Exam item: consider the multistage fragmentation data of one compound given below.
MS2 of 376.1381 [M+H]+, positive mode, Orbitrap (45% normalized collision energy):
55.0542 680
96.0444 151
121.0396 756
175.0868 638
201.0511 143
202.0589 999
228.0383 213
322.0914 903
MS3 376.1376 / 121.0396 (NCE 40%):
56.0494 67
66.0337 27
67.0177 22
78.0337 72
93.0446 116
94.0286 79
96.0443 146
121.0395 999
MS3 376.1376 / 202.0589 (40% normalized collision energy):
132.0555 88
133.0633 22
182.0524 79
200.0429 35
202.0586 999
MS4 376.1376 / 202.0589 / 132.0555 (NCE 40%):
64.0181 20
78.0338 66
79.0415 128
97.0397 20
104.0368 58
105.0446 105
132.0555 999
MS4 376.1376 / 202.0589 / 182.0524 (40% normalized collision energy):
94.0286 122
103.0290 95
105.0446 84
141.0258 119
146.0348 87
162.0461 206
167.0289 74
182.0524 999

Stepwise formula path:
C18H17F3N5O+, minus C12H12F3N3 gives C6H5N2O+
C18H17F3N5O+, minus C10H10N2O gives C8H7F3N3+, minus CHF3 gives C7H6N3+
C18H17F3N5O+, minus C10H10N2O gives C8H7F3N3+, minus FH gives C8H6F2N3+
FORMULA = C18H16F3N5O
SMILES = Cn1c(C(F)(F)F)nc2cncc(C(=O)N(CC3CC3)c3cccnc3)c21
